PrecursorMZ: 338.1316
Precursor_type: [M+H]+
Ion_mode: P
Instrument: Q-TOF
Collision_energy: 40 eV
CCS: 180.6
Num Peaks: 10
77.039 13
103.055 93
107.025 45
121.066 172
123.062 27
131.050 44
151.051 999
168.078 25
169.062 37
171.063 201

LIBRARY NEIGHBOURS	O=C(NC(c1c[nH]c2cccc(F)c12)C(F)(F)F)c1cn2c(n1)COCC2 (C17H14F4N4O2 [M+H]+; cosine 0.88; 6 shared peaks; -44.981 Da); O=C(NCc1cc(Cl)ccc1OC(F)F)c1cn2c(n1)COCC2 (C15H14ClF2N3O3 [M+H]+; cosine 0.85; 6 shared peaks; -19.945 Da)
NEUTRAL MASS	337.1238
CANDIDATE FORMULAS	C16H17F2N3O3 (+1.6 ppm), C10H19F4N3O5 (-5.2 ppm), C14H16F5N3O (+8.8 ppm); 60 CHNOPSFCl formulas within 10 ppm
FORMULA	C16H17F2N3O3
FRAGMENTS	171.063 C9H9F2O+
NAME	N-{1-[3-(difluoromethoxy)phenyl]ethyl}-5H,6H,8H-imidazo[2,1-c][1,4]oxazine-2-carboxamide
SMILES	CC(NC(=O)c1cn2c(n1)COCC2)c1cccc(OC(F)F)c1
